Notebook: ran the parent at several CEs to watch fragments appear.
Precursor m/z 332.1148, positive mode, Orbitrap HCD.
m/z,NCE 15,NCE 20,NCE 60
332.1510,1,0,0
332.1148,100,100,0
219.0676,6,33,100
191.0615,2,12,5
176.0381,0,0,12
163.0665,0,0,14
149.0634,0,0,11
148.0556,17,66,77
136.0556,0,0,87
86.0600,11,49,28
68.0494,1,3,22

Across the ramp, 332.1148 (C15H15FN5O3+) is the base peak at the low end and 219.0676 (C10H8FN4O+) at the high end.
Which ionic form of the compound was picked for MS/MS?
[M+H]+
Key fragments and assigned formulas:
219.0676 C10H8FN4O+; 86.0600 C4H8NO+; 68.0494 C4H6N+
Which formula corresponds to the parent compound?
C15H14FN5O3
Structure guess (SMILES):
Cc1c(N2C(=O)C3CC(O)CN3C2=O)nnn1-c1ccc(F)cc1
